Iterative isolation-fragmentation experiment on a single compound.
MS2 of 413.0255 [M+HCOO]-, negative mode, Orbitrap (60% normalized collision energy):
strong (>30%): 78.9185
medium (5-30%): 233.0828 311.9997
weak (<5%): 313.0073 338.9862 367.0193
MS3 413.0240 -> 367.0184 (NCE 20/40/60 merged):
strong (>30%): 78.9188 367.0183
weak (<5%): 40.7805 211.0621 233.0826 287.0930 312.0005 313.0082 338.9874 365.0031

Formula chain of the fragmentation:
C18H14BrN4O3- -(CH2O2)-> C17H12BrN4O-
Formula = C17H13BrN4O
Class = Organoheterocyclic compounds > Diazanaphthalenes > Benzodiazines
Np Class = Alkaloids / Anthranilic acid alkaloids / Acridone alkaloids
Smiles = C=CC(=O)Nc1ccc2ncnc(Nc3cccc(Br)c3)c2c1
